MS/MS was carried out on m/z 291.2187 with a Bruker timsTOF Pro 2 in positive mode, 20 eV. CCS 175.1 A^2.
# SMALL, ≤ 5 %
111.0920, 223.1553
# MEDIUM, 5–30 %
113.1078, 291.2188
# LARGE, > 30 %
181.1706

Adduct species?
[M+H]+
Assigned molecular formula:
C16H26N4O
Top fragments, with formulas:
181.1706 C11H21N2+, 113.1078 C6H13N2+
Give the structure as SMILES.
CC(C)=CCN1CCN(C(C)c2nc(C3CC3)no2)CC1
